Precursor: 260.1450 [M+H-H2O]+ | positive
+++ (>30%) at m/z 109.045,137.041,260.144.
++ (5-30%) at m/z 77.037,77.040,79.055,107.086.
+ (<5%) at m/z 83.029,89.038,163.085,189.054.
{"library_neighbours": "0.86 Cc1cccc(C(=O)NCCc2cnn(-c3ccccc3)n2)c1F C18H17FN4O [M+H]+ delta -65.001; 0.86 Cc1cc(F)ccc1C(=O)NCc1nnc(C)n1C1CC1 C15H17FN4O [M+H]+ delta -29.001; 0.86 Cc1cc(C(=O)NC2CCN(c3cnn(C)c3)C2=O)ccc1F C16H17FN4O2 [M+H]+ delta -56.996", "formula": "C16H20FNO2", "diagnostic_ions": "109.045 = fluorobenzyl, 77.037 = phenyl", "groups": "amide, alcohol, benzene ring, aryl fluoride", "smiles": "Cc1cc(F)ccc1C(=O)NC1C2CCC(C2)C1CO", "name": "4-fluoro-N-[3-(hydroxymethyl)bicyclo[2.2.1]heptan-2-yl]-2-methylbenzamide", "instrument": "Bruker timsTOF Pro 2", "collision_energy": "stepped 20/40/60 eV", "ccs": "156.7"}
